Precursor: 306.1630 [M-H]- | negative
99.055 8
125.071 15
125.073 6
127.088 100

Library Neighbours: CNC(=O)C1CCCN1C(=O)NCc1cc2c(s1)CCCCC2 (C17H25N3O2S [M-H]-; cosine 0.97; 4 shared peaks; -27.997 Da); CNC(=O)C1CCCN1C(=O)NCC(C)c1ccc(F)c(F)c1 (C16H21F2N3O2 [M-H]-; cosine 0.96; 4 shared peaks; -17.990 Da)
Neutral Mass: 307.1696
Formula: C16H22FN3O2
Fragments: 127.088 C6H11N2O-; 125.071 C6H9N2O-; 99.055 C4H7N2O-
Smiles: c1(F)cccc(CCCNC(=O)N2CCCC2C(=O)NC)c1
Instrument: Bruker timsTOF Pro 2
Collision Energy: 40 eV
Ccs: 175.9
